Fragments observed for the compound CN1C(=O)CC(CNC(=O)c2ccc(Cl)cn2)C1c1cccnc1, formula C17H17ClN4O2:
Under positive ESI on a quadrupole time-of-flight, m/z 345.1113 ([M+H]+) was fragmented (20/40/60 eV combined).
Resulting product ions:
**MEDIUM [5-30%]** 118.066, 130.066, 139.990, 169.017, 327.102
**STRONG [>30%]** 111.996, 177.103, 345.112
